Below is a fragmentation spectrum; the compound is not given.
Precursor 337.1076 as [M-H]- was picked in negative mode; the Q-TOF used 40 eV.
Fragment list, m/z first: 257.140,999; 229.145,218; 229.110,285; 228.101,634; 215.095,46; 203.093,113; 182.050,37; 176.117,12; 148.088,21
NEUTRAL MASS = 338.1146
PRECURSOR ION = C15H18ClN4O3-
FRAGMENTS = 257.140 C14H17N4O-, 229.145 C13H17N4-, 229.110 C12H13N4O-
FORMULA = C15H19ClN4O3
RDBE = 8
GROUPS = carboxylic acid, amide, pyrrolidine, pyrimidine, aryl chloride
SMILES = C(=O)(NC1(C(=O)O)CCCC1)c1nc(N2CCCC2)ncc1Cl
